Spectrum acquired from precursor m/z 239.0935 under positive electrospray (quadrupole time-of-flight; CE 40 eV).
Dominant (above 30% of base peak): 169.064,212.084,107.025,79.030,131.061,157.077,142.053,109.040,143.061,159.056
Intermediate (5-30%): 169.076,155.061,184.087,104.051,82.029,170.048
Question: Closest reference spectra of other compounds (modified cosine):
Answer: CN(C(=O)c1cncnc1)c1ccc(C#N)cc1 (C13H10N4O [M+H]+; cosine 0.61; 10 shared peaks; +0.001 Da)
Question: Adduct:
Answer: [M+H]+
Question: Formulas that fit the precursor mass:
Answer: C10H11FN4O2 (-1.6 ppm), C5H12ClFN8 (+2.0 ppm), C13H10N4O (+3.2 ppm), C8H16FN2O3P (-8.5 ppm); 15 CHNOPSFCl formulas within 10 ppm
Question: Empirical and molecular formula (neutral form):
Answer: C13H10N4O
Question: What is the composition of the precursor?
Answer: C13H11N4O+
Question: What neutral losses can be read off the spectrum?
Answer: CHN (hydrogen cyanide) to 212.084
Question: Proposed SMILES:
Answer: CN(C(=O)c1cncnc1)c1ccccc1C#N
